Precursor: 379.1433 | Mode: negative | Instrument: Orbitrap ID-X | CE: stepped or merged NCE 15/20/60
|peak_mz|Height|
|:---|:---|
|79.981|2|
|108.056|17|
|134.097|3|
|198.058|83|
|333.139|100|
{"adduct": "[M+HCOO]-", "neutral_mass": "334.1463", "formula": "C16H22N4O2S", "precursor_ion": "C17H23N4O4S-", "groups": "sulfonamide; benzene ring", "smiles": "Cc1ccc(NCCNS(=O)(=O)c2cc(C)c(C)cc2C)nn1"}
